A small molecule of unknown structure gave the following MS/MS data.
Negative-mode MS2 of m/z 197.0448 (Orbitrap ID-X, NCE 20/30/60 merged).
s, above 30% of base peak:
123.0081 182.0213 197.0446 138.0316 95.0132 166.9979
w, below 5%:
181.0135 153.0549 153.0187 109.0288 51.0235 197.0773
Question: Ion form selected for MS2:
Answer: [M-H]-
Question: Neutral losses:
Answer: CH3 (a methyl radical) to 182.0213, C3H6O2 (C3H6O2 (methyl acetate or propionic acid)) to 123.0081
Question: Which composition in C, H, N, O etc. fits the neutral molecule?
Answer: C9H10O5
Question: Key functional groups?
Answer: carboxylic acid, phenol, methoxy, benzene ring
Question: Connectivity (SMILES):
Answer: COc1ccc(C(=O)O)c(O)c1OC
Question: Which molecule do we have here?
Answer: 2-Hydroxy-3,4-dimethoxybenzoic acid
